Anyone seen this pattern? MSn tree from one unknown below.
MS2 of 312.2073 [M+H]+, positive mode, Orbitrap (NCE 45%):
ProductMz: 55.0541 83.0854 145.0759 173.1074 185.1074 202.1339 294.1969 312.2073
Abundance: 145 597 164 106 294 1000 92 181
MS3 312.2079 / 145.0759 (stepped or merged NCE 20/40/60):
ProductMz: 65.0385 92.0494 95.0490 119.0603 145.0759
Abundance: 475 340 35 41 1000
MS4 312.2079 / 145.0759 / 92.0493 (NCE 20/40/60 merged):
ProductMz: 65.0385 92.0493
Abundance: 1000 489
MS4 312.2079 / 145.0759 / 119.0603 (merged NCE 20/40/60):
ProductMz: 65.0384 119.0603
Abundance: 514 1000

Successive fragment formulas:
C19H26N3O+, minus C10H17NO gives C9H9N2+, minus C3H3N gives C6H6N+
C19H26N3O+, minus C10H17NO gives C9H9N2+, minus C2H2 gives C7H7N2+
Q: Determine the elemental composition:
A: C19H25N3O
Q: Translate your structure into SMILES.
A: O=C(C1CCCCC1)N1CCCC(c2nc3ccccc3[nH]2)C1
